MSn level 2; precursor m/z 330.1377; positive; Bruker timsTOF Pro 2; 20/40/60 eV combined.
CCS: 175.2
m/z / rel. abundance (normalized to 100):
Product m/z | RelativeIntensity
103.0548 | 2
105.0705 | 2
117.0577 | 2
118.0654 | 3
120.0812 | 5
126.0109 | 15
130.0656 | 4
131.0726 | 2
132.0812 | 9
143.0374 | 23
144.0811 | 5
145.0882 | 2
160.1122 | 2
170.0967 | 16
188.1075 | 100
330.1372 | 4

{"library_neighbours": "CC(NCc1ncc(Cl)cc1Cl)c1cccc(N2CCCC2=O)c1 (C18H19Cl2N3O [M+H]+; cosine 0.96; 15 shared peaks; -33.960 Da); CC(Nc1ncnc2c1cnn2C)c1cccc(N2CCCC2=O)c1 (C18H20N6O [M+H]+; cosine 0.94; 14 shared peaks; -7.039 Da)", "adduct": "[M+H]+", "formula": "C18H20ClN3O", "fragments": "188.1075 C12H14NO+; 170.0967 C12H12N+; 143.0374 C6H8ClN2+", "groups": "lactam, secondary amine, benzene ring, pyridine, aryl chloride", "smiles": "CC(NCc1ccc(Cl)cn1)c1cccc(N2CCCC2=O)c1", "name": "1-[3-(1-{[(5-chloropyridin-2-yl)methyl]amino}ethyl)phenyl]pyrrolidin-2-one"}
